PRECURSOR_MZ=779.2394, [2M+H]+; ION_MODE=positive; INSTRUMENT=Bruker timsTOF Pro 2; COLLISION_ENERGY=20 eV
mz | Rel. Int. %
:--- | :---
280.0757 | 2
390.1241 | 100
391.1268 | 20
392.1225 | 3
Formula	C17H19N5O4S
